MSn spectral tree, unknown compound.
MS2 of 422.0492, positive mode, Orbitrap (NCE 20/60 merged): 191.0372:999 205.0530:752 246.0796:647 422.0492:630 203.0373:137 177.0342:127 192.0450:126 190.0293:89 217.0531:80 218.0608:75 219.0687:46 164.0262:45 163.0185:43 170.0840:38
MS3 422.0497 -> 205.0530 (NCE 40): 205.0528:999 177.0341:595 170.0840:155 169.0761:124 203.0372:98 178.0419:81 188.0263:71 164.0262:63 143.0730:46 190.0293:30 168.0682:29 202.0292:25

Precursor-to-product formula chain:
C19H18Cl2N3O2S+ -(C8H8ClNO2S)-> C11H10ClN2+
What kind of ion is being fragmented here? [M+H]+. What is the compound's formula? C19H17Cl2N3O2S. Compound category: Diazinanes / Piperazines. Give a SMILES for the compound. O=S(=O)(c1ccc(Cl)cc1)N1CCN(c2ccnc3cc(Cl)ccc23)CC1.
